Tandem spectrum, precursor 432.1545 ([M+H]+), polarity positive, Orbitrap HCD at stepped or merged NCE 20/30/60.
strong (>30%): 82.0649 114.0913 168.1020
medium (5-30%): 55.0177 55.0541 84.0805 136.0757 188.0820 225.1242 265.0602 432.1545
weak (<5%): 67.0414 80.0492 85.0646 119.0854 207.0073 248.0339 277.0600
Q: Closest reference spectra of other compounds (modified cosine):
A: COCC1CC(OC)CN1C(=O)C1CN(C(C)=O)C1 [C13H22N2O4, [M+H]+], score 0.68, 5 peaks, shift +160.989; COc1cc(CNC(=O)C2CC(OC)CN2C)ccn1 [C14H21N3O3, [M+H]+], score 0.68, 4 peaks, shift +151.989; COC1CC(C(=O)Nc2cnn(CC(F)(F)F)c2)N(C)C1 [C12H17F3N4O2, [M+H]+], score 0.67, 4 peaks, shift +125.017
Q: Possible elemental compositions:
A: C19H22ClN7O3 (-0.1 ppm), C18H30N3O3PS2 (+1.4 ppm), C12H28Cl2N9O2P (-1.9 ppm), C16H23ClFN7O4 (-2.7 ppm), C18H26ClN3O7 (+3.0 ppm); 96 CHNOPSFCl formulas within 5 ppm
Q: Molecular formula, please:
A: C19H22ClN7O3
Q: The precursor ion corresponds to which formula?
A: C19H23ClN7O3+
Q: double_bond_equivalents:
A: 12
Q: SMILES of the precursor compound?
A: C=CC(=O)N1CC(COc2nc(Nc3cnn(C)c3)nc3[nH]cc(Cl)c23)C(OC)C1
